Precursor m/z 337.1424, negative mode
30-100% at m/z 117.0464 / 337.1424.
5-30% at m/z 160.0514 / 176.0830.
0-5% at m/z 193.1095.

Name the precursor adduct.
[M-H]-
Candidate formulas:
C14H27O7P (+0.7 ppm), C17H18N6O2 (+1.6 ppm), C14H22ClF3N4 (+3.5 ppm), C16H28ClFO2S (+4.2 ppm); 56 CHNOPSFCl formulas within 10 ppm
State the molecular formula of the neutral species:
C17H18N6O2
Precursor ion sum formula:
C17H17N6O2-
Which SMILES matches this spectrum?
Cn1nccc1C1NC(=O)CCC1NC(=O)c1cnn2ccccc12
Instrument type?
Bruker timsTOF Pro 2
CE:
stepped 20/40/60 eV
Collision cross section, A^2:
181.9
